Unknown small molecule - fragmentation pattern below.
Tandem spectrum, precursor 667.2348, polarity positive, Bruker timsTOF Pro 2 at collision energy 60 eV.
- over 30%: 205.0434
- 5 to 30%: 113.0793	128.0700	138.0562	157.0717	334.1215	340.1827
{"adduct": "[2M+H]+", "formula": "C16H19N3O3S", "groups": "carboxylic acid; amide; piperidine; thiazole", "smiles": "Cc1cc(C(=O)N2CCC(C(=O)O)CC2)c(C)n1-c1nccs1"}
